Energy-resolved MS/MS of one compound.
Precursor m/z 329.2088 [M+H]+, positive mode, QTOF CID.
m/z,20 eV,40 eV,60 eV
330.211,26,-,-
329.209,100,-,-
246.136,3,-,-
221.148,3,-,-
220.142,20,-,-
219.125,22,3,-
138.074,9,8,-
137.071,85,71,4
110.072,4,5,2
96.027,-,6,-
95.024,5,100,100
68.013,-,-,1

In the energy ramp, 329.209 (C17H25N6O+) starts as the base peak and 95.024 (C4H3N2O+) ends as it.
Q: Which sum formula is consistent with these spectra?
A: C17H24N6O
Q: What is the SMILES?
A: CC(C)n1cc(C(=O)N2CCC(N(C)c3cccnn3)CC2)cn1
Q: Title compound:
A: N-methyl-N-{1-[1-(propan-2-yl)-1H-pyrazole-4-carbonyl]piperidin-4-yl}pyridazin-3-amine
